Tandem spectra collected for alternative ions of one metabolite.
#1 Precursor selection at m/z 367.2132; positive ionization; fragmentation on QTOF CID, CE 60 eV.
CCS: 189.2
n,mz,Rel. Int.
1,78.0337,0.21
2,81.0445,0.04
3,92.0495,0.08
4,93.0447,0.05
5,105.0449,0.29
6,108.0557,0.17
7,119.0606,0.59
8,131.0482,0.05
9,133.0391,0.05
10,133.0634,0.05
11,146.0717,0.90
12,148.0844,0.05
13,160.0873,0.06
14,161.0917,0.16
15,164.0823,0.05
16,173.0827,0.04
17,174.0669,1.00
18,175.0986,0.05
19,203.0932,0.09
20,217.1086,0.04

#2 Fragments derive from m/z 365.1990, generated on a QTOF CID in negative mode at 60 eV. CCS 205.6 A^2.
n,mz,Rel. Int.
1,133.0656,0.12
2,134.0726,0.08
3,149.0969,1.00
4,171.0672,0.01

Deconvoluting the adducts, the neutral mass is 366.2059 from 367.2132 as [M+H]+, 366.2063 from 365.1990 as [M-H]-.
Which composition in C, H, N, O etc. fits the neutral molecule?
C21H26N4O2
Annotate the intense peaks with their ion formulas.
from the [M+H]+ precursor, 203.0932 C10H11N4O+, 175.0986 C9H11N4+, 174.0669 C9H8N3O+, 146.0717 C8H8N3+, 133.0634 C9H9O+
Enter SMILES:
Cc1cc2ncc(C(=O)NCCOc3ccc(C(C)(C)C)cc3)c(C)n2n1
